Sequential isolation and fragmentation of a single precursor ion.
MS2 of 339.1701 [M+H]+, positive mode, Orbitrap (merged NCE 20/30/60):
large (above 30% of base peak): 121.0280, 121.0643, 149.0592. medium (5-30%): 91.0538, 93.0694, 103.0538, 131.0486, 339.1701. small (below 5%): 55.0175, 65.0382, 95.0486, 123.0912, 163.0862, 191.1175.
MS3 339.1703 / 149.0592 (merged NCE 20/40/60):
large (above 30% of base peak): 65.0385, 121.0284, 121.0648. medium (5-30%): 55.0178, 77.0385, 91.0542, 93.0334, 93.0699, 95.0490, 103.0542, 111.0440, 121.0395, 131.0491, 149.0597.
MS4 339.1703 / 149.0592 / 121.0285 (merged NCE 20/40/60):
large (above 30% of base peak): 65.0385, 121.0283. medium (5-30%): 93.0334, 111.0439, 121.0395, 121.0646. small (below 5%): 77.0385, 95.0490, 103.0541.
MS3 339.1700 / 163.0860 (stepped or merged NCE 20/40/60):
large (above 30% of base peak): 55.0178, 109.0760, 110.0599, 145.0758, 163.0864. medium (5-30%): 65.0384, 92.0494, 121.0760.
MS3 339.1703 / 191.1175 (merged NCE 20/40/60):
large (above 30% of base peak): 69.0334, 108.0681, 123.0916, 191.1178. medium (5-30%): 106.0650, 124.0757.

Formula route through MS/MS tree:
C20H23N2O3+, minus C11H14N2O gives C9H9O2+, minus C2H4 gives C7H5O2+
C20H23N2O3+, minus C11H12O2 gives C9H11N2O+
C20H23N2O3+, minus C9H8O2 gives C11H15N2O+
1. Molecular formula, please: C20H22N2O3
2. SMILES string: CCOc1ccccc1C(=O)Nc1cccc(NC(=O)C2CC2)c1C
